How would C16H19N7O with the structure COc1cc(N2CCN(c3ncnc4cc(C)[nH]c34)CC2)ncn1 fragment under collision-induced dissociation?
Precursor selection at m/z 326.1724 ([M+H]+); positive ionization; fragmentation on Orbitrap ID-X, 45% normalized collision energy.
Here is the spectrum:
ProductMz;INTENSITY;assignment
91.0543;19;
109.0759;4;
111.0552;17;C5H7N2O+
131.0490;2;
137.0708;13;C7H9N2O+
148.0868;4;C8H10N3+
150.1028;2;C8H12N3+
152.0816;49;C7H10N3O+
175.0978;100;C9H11N4+
178.0974;74;C9H12N3O+
201.1131;7;C11H13N4+
326.1719;9;C16H20N7O+
